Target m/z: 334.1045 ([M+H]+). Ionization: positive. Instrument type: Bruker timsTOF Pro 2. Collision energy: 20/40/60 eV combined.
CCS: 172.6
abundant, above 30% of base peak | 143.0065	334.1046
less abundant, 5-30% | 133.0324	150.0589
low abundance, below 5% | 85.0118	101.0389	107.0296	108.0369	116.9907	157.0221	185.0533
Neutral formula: C15H21ClFNO2S
Assigned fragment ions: 157.0221 C8H7ClF+, 150.0589 C5H12NO2S+, 133.0324 C5H9O2S+
Propose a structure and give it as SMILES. CC(C)(CNC1CCCS(=O)(=O)C1)c1cccc(Cl)c1F
